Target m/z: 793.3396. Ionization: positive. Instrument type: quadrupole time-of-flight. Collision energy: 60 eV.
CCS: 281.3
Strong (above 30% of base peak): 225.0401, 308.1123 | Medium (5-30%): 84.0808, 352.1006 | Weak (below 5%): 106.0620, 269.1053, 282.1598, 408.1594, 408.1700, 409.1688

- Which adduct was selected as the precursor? [2M+Na]+
- What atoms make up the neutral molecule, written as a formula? C19H23N5O4
- Which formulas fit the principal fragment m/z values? 308.1123 C14H15N5NaO2+; 225.0401 C11H5N4O2+; 84.0808 C5H10N+
- Which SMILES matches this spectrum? CC(C)(C)OC(=O)NC1(c2noc(-c3cccc4[nH]c(=O)[nH]c34)n2)CCCC1
